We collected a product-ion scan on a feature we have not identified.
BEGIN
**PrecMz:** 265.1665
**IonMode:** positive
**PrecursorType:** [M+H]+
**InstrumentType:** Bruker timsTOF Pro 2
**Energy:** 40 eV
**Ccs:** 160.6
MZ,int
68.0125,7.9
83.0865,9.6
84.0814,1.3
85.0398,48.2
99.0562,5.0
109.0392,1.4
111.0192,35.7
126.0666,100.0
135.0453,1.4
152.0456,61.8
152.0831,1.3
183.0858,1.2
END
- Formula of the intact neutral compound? C13H20N4O2
- What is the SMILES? COc1cc(NC(=O)N(C)C(C)C2(C)CC2)ncn1
